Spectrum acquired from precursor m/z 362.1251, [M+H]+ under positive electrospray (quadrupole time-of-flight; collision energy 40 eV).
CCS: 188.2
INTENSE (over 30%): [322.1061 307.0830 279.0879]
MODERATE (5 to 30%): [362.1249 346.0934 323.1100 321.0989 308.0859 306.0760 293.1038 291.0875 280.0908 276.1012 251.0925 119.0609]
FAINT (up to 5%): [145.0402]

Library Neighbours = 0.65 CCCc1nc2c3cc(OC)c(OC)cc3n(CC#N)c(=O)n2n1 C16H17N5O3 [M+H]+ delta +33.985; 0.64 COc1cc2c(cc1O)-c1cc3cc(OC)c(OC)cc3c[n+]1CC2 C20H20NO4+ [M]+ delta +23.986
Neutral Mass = 361.1175
Formula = C19H15N5O3
Fragments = 322.1061 C17H14N4O3+, 307.0830 C16H11N4O3+, 279.0879 C15H11N4O2+
Groups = methoxy, nitrile, benzene ring, pyrimidine
Name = 2-{8,9-dimethoxy-5-oxo-2-phenyl-5H,6H-[1,2,4]triazolo[1,5-c]quinazolin-6-yl}acetonitrile
Smiles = COc1cc2c(cc1OC)n(CC#N)c(=O)n1nc(-c3ccccc3)nc21
